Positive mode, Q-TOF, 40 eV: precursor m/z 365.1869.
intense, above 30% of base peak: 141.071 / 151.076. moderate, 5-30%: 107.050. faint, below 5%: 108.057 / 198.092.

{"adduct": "[M+H]+", "candidate_formulas": "C15H29F4O3P (+1.6 ppm), C22H24N2O3 (+2.6 ppm), C14H28F4N2O2S (-3.1 ppm); 59 CHNOPSFCl formulas within 10 ppm", "formula": "C22H24N2O3", "fragments": "198.092 C13H12NO+, 151.076 C9H11O2+, 141.071 C11H9+, 108.057 C7H8O+, 107.050 C7H7O+", "diagnostic_ions": "107.050 = hydroxybenzyl", "smiles": "N(Cc1ccc(OC)c(OC)c1)C(=O)N(C)Cc1ccc2ccccc2c1", "name": "3-[(3,4-dimethoxyphenyl)methyl]-1-methyl-1-[(naphthalen-2-yl)methyl]urea"}
